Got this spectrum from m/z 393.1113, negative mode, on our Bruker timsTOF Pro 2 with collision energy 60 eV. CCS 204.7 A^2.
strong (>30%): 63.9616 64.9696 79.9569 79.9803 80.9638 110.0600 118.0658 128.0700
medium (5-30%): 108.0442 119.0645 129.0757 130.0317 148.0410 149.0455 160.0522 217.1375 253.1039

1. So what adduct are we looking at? [M-H]-
2. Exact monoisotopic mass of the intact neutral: 394.1174
3. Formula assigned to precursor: C16H20F3N2O4S-
4. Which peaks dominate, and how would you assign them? 128.0700 C4H9F3N-, 118.0658 C8H8N-, 110.0600 C6H8NO-
5. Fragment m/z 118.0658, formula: C8H8N-
6. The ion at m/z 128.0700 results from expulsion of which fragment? C12H11NO4S
7. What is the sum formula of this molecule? C16H21F3N2O4S
8. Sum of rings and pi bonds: 6
9. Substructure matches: carboxylic acid; sulfonamide; benzene ring; piperidine; trifluoromethyl
10. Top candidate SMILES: O=C(O)C1CCN(S(=O)(=O)N(CCC(F)(F)F)Cc2ccccc2)CC1
